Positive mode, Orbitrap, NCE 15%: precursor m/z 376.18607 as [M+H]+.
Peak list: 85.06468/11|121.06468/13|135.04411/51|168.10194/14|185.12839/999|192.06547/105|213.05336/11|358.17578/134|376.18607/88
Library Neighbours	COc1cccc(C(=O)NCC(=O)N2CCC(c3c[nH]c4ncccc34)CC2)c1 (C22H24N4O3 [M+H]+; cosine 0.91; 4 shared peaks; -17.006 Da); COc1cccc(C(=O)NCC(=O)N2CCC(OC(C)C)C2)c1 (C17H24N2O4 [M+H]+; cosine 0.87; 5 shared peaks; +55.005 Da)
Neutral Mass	375.1794
Formula	C19H25N3O5
Precursor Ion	C19H26N3O5+
Fragments	358.17578 C19H24N3O4+; 192.06547 C10H10NO3+; 185.12839 C9H17N2O2+
Diagnostic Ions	135.04411 = methylenedioxybenzyl or methoxybenzoyl
Groups	amide; lactam; methoxy; benzene ring
Smiles	COc1cccc(C(=O)NCC(=O)NC2CCC(=O)NC2C2CCCO2)c1
